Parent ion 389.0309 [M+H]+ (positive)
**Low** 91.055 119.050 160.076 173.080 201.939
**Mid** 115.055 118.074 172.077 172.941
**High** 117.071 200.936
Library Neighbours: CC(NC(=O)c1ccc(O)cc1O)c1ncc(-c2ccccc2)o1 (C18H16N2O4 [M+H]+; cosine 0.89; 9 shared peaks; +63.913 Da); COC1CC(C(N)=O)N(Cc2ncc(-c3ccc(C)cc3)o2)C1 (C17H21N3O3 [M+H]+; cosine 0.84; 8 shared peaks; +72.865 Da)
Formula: C18H14BrFN2O2
Fragments: 200.936 C7H3BrFO+, 172.941 C6H3BrF+
Groups: amide; benzene ring; aryl fluoride; aryl bromide
Smiles: c1(-c2cnc(CNC(=O)c3cc(F)ccc3Br)o2)ccc(C)cc1
Name: 2-bromo-5-fluoro-N-{[5-(4-methylphenyl)-1,3-oxazol-2-yl]methyl}benzamide
Instrument: Bruker timsTOF Pro 2
Collision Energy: 40 eV
Ccs: 184.5
